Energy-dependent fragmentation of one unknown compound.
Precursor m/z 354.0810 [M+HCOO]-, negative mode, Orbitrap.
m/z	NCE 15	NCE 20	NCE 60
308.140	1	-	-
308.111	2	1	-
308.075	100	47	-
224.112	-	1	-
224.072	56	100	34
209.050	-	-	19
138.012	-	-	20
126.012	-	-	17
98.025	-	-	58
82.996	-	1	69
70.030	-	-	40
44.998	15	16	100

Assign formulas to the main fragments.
308.075 C15H15FNO3S-; 138.012 C7H3FO2-; 98.025 C4H4NO2-; 82.996 C4H3S-; 70.030 C3H4NO-
Give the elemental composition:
C15H16FNO3S
Any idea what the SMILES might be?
COc1ccc(C(=O)NCC(C)(O)c2cccs2)cc1F
